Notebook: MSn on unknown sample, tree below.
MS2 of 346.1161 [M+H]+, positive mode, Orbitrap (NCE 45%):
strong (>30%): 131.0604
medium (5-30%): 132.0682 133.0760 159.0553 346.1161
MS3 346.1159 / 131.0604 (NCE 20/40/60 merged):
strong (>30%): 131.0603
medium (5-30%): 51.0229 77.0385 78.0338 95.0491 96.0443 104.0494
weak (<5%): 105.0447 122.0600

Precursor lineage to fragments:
C18H15F3N3O+, minus C10H8F3NO gives C8H7N2+
Formula	C18H14F3N3O
Smiles	O=C(Cc1c[nH]c2ncccc12)N1CCc2c1cccc2C(F)(F)F
